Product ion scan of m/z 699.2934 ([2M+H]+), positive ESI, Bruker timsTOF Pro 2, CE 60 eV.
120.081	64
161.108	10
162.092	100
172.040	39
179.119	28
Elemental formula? C20H19N3O3. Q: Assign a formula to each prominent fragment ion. 172.040 C10H6NO2+, 162.092 C10H12NO+, 120.081 C8H10N+. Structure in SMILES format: CC(=O)NCC(NC(=O)c1c[nH]c(=O)c2ccccc12)c1ccccc1.
